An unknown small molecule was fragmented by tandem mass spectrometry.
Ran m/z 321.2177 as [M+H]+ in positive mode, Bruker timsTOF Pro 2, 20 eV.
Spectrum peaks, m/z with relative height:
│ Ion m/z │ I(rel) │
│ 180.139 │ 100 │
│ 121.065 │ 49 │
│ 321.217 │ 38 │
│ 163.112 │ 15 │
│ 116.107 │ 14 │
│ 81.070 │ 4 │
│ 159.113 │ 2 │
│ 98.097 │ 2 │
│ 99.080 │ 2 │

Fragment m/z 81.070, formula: C6H9+
What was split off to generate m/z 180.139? C7H11NO2
Diagnostic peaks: 121.065 = methoxybenzyl
Deduce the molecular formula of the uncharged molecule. C18H28N2O3
How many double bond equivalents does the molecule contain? 6
Substructure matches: alcohol, methoxy, urea, benzene ring
Structure, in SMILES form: COc1ccc(CCC(C)NC(=O)NC2CCC(O)CC2)cc1
